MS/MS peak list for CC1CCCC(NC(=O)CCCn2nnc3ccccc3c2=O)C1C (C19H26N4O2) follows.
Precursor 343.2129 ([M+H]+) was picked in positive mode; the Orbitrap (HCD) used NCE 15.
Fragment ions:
|M/Z|Int. %|assignment|
|---:|---:|---:|
|196.170|100|C12H22NO+|
|188.071|48||
|195.186|47||
|86.060|25|C4H8NO+|
|297.197|3||
|85.076|3||
|343.213|2|C19H27N4O2+|
|205.098|2||
